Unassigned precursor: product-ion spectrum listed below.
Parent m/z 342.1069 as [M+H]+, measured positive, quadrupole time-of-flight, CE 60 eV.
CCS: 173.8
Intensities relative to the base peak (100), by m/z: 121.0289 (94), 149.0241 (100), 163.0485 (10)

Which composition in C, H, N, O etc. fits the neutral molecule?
C15H14F3N3O3
Propose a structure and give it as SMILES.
CN(Cc1nccn1CC(F)(F)F)C(=O)c1ccc2c(c1)OCO2
